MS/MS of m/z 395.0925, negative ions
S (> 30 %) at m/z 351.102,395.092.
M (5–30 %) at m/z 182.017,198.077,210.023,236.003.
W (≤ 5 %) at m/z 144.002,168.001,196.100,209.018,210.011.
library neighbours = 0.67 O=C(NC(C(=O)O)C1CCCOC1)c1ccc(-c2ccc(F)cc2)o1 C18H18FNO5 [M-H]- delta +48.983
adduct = [M-H]-
formula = C17H18ClFN4O4
smiles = c1(C(=O)N(CC(=O)O)C2CCOCC2)nnn(-c2ccc(F)c(Cl)c2)c1C
name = 2-{1-[1-(3-chloro-4-fluorophenyl)-5-methyl-1H-1,2,3-triazol-4-yl]-N-(oxan-4-yl)formamido}acetic acid
instrument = Bruker timsTOF Pro 2
collision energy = stepped 20/40/60 eV
ccs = 200.1
